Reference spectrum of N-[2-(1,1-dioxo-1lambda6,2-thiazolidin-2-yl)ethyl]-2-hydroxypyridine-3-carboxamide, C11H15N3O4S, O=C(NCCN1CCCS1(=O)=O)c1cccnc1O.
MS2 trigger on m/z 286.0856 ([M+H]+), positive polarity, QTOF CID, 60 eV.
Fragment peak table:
66.034 165 C4H4N+
84.081 47 C5H10N+
93.045 408 C5H5N2+
94.029 999 C5H4NO+
103.029 164 C6H3N2+
121.040 661 C6H5N2O+
122.025 744 C6H4NO2+
148.043 74 C5H10NO2S+
CCS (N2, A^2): 158.5
